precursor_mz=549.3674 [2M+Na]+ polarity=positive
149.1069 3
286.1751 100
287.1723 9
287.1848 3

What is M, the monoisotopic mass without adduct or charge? 263.1885. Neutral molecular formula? C16H25NO2. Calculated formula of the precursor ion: C32H50N2NaO4+. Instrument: Bruker timsTOF Pro 2. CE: 60 eV. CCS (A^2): 240.5.
